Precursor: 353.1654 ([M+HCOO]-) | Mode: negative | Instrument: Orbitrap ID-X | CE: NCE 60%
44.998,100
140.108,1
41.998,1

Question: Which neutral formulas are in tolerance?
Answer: C15H24N4OS (+0.4 ppm), C14H28O5S (+4.7 ppm), C13H29N2O2PS (-5.0 ppm); 11 CHNOPSFCl formulas within 5 ppm
Question: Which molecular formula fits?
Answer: C15H24N4OS
Question: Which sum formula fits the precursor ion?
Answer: C16H25N4O3S-
Question: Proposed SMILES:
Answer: CSc1nc(C)cc(N2CCC(C(=O)NC(C)(C)C)C2)n1
